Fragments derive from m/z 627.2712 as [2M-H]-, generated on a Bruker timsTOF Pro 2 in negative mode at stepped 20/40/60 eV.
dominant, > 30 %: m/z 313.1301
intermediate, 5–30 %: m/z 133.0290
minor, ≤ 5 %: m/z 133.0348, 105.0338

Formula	C16H18N4O3
Smiles	CN(C)CCn1ccc(NC(=O)c2coc3cc(O)ccc23)n1
